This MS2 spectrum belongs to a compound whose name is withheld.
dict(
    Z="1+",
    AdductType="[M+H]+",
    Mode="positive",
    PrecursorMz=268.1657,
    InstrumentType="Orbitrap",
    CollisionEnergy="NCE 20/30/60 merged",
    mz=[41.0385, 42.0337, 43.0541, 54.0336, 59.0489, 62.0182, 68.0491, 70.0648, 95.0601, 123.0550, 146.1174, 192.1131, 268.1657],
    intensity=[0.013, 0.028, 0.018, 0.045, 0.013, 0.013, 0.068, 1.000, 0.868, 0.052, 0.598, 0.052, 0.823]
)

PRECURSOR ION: C13H22N3O3+
FRAGMENTS: 192.1131 C10H14N3O+, 146.1174 C7H16NO2+, 95.0601 C5H7N2+, 70.0648 C4H8N+, 68.0491 C4H6N+
DIAGNOSTIC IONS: 70.0648 = pyrrolinium (proline/pyrrolidine immonium)
FORMULA: C13H21N3O3
GROUPS: amide, methoxy, pyrrolidine, pyrazole
SMILES: c1(CC(=O)N2CCC(OCCOC)C2)cnn(C)c1
